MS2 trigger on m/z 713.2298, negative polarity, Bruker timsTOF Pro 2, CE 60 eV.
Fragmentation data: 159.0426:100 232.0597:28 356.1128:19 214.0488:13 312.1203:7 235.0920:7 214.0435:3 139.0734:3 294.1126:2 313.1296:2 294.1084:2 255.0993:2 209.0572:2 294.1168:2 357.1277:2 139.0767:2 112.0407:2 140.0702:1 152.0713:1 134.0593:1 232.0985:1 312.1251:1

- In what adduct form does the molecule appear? [2M-H]-
- What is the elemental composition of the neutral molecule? C17H18F3NO4
- Which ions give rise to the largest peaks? 232.0597 C10H9F3NO2-; 214.0488 C10H7F3NO-; 159.0426 C8H6F3-
- SMILES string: O=C(O)CN(Cc1ccc(C(F)(F)F)cc1)C(=O)C1CC2CCC1O2
- Exam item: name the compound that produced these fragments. 2-(1-{7-oxabicyclo[2.2.1]heptan-2-yl}-N-{[4-(trifluoromethyl)phenyl]methyl}formamido)acetic acid
